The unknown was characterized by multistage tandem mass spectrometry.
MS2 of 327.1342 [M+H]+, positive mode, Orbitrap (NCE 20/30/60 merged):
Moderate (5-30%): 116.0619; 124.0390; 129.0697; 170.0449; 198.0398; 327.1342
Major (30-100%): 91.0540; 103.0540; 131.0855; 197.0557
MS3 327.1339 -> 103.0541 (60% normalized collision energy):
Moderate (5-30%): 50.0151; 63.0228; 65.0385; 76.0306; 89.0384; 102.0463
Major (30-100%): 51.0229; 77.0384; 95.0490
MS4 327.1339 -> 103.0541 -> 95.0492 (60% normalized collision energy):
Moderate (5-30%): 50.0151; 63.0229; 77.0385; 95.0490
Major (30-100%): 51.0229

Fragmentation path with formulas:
C18H19N2O4+ -(C10H12N2O4)-> C8H7+
Question: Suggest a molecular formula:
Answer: C18H18N2O4
Question: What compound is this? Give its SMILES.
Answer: COc1cc(C(=O)O)nc(C(=O)NCC2(c3ccccc3)CC2)c1
